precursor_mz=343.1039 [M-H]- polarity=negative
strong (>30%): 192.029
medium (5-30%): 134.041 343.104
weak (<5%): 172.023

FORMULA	C17H17FN4OS
FRAGMENTS	192.029 C10H7FNS-; 172.023 C10H6NS-
RDBE	11
GROUPS	amide, benzene ring, pyrazole, thiazole, aryl fluoride
SMILES	Cn1nccc1CCNC(=O)c1cnc(Cc2ccccc2F)s1
NAME	2-[(2-fluorophenyl)methyl]-N-[2-(1-methyl-1H-pyrazol-5-yl)ethyl]-1,3-thiazole-5-carboxamide
INSTRUMENT	Bruker timsTOF Pro 2
COLLISION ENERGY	20/40/60 eV combined
CCS	188.4
